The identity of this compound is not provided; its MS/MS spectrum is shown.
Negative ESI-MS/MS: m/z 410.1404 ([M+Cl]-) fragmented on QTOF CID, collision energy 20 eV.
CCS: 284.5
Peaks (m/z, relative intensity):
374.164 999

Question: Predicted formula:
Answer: C20H26ClN3O2
Question: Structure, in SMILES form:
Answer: C1CCC(OC2CCN(CCC(=O)Nc3ccc(C#N)c(Cl)c3)CC2)C1
